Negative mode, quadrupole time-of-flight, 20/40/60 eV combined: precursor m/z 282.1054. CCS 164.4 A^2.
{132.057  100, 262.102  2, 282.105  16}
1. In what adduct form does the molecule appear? [M-H]-
2. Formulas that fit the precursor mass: C10H22ClN3O2S (+1.9 ppm), C16H14FN3O (+2.1 ppm), C14H19FNO2P (-3.8 ppm), C11H20F2NO3P (-7.8 ppm), C11H17N5O2S (+8.4 ppm); 22 CHNOPSFCl formulas within 10 ppm
3. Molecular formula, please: C16H14FN3O
4. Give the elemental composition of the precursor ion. C16H13FN3O-
5. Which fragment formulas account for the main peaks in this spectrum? 132.057 C7H6N3-
6. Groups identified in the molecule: amide, benzene ring, imidazole, aryl fluoride
7. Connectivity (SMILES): O=C(CCc1ccccc1F)Nc1nc2ccccc2[nH]1
